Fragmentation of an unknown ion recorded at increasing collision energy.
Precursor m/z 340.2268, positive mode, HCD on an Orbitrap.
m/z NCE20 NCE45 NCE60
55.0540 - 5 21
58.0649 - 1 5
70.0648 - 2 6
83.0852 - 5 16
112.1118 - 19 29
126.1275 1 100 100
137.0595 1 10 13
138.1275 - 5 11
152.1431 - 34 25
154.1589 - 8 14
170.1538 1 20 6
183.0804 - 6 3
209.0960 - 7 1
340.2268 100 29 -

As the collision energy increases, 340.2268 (C22H30NO2+) gives way to 126.1275 (C8H16N+) as the dominant ion.
- What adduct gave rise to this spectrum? [M+H]+
- Determine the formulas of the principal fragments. 170.1538 C10H20NO+; 154.1589 C10H20N+; 152.1431 C10H18N+; 138.1275 C9H16N+; 137.0595 C8H9O2+; 126.1275 C8H16N+; 112.1118 C7H14N+; 83.0852 C6H11+
- Formula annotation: C22H29NO2
- Structure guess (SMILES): CC1CC(C)CN(CC(O)COc2ccc(-c3ccccc3)cc2)C1
